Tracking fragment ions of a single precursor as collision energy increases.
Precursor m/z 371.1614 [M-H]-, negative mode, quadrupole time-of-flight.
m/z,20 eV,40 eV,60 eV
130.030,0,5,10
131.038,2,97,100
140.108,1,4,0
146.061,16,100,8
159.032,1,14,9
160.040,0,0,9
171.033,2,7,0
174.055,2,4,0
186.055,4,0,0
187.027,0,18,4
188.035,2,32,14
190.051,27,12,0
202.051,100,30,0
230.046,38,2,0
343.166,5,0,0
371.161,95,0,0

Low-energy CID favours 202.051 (C11H8NO3-), whereas high-energy CID favours 131.038 (C8H5NO-).
1. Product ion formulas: 230.046 C12H8NO4-; 202.051 C11H8NO3-; 190.051 C10H8NO3-; 188.035 C10H6NO3-; 187.027 C10H5NO3-; 159.032 C9H5NO2-; 146.061 C9H8NO-; 131.038 C8H5NO-
2. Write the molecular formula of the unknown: C20H24N2O5
3. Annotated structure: [nH]1c(C(=O)OCC(=O)N2CCOC3CCCCC32)cc2ccc(OC)cc12
